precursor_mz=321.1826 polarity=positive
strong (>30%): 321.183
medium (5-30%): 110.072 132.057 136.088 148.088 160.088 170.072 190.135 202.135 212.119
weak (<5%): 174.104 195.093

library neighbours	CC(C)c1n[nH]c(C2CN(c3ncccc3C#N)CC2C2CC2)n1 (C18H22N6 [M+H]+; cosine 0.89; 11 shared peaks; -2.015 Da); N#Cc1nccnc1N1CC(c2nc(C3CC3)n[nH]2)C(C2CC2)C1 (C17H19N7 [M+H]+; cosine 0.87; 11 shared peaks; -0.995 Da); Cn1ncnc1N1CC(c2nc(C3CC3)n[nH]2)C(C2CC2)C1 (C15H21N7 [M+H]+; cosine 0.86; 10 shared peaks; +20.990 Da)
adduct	[M+H]+
neutral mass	320.1749
formula	C18H20N6
precursor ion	C18H21N6+
smiles	N#Cc1cccnc1N1CC(c2nc(C3CC3)n[nH]2)C(C2CC2)C1
instrument	Bruker timsTOF Pro 2
collision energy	20/40/60 eV combined
ccs	176.7
